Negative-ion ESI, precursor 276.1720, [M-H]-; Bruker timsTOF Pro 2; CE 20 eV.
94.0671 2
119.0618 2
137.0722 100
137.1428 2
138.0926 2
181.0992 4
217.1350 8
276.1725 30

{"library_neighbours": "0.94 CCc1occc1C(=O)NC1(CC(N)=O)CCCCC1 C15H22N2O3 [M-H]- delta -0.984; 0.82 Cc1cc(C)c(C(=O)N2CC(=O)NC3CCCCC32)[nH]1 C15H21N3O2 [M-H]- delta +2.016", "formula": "C15H23N3O2", "smiles": "Cc1cc(C)c(C(=O)NC2(CC(N)=O)CCCCC2)[nH]1", "name": "N-[1-(carbamoylmethyl)cyclohexyl]-3,5-dimethyl-1H-pyrrole-2-carboxamide"}
